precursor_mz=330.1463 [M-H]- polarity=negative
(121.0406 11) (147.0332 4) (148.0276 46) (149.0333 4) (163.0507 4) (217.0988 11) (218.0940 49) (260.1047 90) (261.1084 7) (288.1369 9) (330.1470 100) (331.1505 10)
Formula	C17H21N3O4
Fragments	260.1047 C13H14N3O3-; 218.0940 C11H12N3O2-; 148.0276 C7H4N2O2-
Groups	amide, lactam, benzene ring, pyrrolidine
Smiles	CC(C)C(=O)N1CCCC1C(=O)Nc1ccc2c(c1)NC(=O)CO2
Name	1-(2-methylpropanoyl)-N-(3-oxo-3,4-dihydro-2H-1,4-benzoxazin-6-yl)pyrrolidine-2-carboxamide
Instrument	Bruker timsTOF Pro 2
Collision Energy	stepped 20/40/60 eV
Ccs	183.5
